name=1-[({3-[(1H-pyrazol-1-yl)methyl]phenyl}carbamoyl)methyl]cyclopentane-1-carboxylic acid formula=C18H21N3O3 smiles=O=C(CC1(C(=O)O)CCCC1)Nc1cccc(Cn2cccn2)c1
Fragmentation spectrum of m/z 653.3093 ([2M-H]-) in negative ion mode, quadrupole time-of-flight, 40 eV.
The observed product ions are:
strong (>30%): 326.151 [C18H20N3O3-]
medium (5-30%): 153.056 [C8H9O3-] 172.089 [C10H10N3-] 308.141 [C18H18N3O2-]
Collision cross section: 248.5
